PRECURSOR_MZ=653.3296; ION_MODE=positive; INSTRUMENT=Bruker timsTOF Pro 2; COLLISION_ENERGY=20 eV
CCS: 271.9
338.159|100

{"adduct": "[2M+Na]+", "formula": "C16H21N5O2", "fragments": "338.159 C16H21N5NaO2+"}
